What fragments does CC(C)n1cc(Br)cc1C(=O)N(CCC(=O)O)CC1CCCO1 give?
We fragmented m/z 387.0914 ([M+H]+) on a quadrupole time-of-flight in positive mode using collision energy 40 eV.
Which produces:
112.076 2
114.092 3
143.945 6
171.940 100
213.987 85
